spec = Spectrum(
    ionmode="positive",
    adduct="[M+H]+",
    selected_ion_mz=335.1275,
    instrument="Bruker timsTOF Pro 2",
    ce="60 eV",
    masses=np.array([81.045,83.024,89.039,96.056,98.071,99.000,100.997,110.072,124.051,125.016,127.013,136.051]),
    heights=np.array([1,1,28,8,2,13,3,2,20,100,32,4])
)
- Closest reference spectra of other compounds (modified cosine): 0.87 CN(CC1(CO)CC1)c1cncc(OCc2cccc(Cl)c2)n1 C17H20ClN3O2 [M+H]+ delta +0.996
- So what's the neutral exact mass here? 334.1197
- Candidate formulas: C16H19ClN4O2 (+1.7 ppm), C19H17F3O2 (+6.5 ppm), C9H24ClN4O5P (+8.8 ppm); 76 CHNOPSFCl formulas within 10 ppm
- Which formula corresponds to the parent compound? C16H19ClN4O2
- Tentative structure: CC(C)N(Cc1cccc(Cl)c1)C(=O)C(=O)Nc1ccn(C)n1
